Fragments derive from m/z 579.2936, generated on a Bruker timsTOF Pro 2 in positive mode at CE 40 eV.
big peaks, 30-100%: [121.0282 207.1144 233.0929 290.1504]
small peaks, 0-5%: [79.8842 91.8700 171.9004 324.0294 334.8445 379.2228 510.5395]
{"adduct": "[2M+H]+", "neutral_mass": "289.1426", "formula": "C15H19N3O3", "fragments": "290.1504 C15H20N3O3+, 233.0929 C12H13N2O3+, 207.1144 C11H15N2O2+, 121.0282 C7H5O2+", "smiles": "O=C(NC1CC1)N1CCN(C(=O)c2cccc(O)c2)CC1"}
